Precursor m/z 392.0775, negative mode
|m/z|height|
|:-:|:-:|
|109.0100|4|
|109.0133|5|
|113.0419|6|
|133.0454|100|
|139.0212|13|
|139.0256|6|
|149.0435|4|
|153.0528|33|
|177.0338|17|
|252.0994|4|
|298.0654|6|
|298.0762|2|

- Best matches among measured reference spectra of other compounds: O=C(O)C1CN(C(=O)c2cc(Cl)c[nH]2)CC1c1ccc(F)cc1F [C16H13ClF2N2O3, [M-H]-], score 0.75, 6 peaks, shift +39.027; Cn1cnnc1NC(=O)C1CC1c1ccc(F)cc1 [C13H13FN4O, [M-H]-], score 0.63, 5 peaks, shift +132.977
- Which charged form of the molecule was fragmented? [M-H]-
- From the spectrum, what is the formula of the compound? C19H17F2NO4S
- Fragment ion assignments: 153.0528 C9H7F2-, 133.0454 C9H6F-
- What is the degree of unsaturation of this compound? 11
- Translate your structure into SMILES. O=C(O)C1CN(C(=O)c2cc3c(s2)CCOC3)CC1c1ccc(F)cc1F
- Instrument: Bruker timsTOF Pro 2
- Energy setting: 40 eV
- Collision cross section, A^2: 204.6
